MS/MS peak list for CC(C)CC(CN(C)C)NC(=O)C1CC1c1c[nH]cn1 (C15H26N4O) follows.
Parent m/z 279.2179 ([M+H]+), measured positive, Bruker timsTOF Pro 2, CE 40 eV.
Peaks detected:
-----
107.0609 = 63
135.0563 = 100
154.1228 = 39
-----
